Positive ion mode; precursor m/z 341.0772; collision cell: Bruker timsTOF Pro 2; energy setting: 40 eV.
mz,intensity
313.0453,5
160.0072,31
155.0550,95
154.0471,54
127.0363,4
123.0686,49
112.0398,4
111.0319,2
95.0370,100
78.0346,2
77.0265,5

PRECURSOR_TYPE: [M+H]+
Calc. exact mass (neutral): 340.0693
Formulas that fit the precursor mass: C15H14F2N2O3S (+1.8 ppm), C16H7F3N6 (+4.4 ppm), C14H17Cl2F3N2 (-6.4 ppm); 114 CHNOPSFCl formulas within 10 ppm
Deduce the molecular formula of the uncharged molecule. C15H14F2N2O3S
What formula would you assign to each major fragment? 313.0453 C13H11F2N2O3S+; 160.0072 C5H6NO3S+; 154.0471 C8H6F2N+; 95.0370 C5H5NO+; 77.0265 C5H3N+
Detected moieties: aniline nitrogen; sulfonamide; benzene ring; pyridine; aryl fluoride
Predicted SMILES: CCOc1ccc(S(=O)(=O)N2CCc3c(F)cc(F)cc32)cn1
Title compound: 1-[(6-ethoxypyridin-3-yl)sulfonyl]-4,6-difluoro-2,3-dihydro-1H-indole
